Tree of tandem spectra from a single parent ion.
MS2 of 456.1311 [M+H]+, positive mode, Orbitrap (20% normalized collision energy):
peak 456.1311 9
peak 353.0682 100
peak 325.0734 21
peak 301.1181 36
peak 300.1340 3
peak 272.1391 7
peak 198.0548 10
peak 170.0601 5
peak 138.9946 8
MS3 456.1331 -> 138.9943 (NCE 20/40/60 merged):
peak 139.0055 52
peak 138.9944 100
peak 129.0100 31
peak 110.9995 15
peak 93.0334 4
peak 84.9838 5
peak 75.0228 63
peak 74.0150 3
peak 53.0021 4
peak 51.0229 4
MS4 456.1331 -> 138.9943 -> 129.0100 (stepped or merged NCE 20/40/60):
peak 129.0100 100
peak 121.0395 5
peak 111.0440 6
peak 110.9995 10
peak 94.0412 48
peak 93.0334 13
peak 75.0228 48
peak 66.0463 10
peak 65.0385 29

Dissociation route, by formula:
C23H23ClN3O5+ -(C16H19N3O4)-> C7H4ClO+
{"formula": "C23H22ClN3O5", "smiles": "CCC(NC(=O)C(Cc1cc(=O)[nH]c2ccccc12)NC(=O)c1ccc(Cl)cc1)C(=O)O"}
